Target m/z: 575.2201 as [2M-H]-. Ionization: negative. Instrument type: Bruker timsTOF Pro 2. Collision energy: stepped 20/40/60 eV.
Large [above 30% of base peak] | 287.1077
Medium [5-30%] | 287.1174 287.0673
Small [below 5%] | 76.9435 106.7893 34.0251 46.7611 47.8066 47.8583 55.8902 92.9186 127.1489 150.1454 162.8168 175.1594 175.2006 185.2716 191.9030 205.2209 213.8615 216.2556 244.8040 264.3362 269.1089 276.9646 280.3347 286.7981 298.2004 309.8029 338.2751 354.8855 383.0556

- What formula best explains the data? C12H20N2O4S
- PRECURSOR_FORMULA: C24H39N4O8S2-
- In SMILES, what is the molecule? C=CCN(CC=C)S(=O)(=O)N1CCC(C(=O)O)CC1
